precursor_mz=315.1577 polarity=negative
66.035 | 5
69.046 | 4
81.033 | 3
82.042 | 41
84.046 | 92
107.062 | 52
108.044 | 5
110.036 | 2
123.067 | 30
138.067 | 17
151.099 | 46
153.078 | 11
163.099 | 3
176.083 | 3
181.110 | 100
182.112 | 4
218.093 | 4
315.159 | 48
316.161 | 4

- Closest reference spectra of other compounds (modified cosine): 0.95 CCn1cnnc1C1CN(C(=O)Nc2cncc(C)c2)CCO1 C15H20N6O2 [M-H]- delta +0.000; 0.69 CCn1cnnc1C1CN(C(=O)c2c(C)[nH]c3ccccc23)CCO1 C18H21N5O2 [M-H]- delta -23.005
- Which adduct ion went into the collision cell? [M-H]-
- Which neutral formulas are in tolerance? C15H20N6O2 (+0.6 ppm), C15H28N2OS2 (+2.1 ppm), C23H21F (+7.1 ppm), C15H22F6 (+7.6 ppm), C11H26ClFN4O3 (-8.8 ppm); 30 CHNOPSFCl formulas within 10 ppm
- Molecular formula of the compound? C15H20N6O2
- Putative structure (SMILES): CCn1cnnc1C1CN(C(=O)Nc2ccc(C)nc2)CCO1
- MS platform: Bruker timsTOF Pro 2
- Energy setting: stepped 20/40/60 eV
- Collision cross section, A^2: 177.9
